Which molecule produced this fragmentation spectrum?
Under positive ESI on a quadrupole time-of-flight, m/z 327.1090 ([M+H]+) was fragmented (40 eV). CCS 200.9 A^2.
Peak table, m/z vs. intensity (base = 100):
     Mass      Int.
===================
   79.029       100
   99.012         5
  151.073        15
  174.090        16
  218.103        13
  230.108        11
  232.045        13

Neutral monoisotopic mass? 326.1015. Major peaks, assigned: 99.012 C7HN+. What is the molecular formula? C16H14N4O4. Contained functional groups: lactam; pyridine; morpholine; furan. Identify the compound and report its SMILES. CN1C(=O)COC(c2nc(-c3ccco3)no2)C1c1cccnc1.
